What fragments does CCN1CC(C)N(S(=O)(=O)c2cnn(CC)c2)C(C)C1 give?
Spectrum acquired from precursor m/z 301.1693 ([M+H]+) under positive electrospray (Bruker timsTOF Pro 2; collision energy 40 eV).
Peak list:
m/z 72.082: 1000 <C4H10N+>, 84.082: 58 <C5H10N+>, 98.097: 83 <C6H12N+>, 126.116: 43 <C7H14N2+>, 141.140: 71 <C8H17N2+>, 159.023: 234.
